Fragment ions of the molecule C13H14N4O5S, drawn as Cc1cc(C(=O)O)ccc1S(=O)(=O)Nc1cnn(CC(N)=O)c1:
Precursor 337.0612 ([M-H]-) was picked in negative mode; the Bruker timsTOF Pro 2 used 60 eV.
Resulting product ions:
strong (>30%): 91.0552 [C7H7-] 107.0501 [C7H7O-] 135.0454 [C8H7O2-] 154.0097
medium (5-30%): 63.9614 [O2S-] 90.0471 [C7H6-] 90.0499 116.0497 151.0403 155.0189 [C7H7O2S-] 155.0229 235.0409
weak (<5%): 64.9701 [HO2S-] 106.0435 106.0646 137.0051 [C7H5OS-] 151.0365 199.0088 235.0368 235.0458
Collision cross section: 166.2
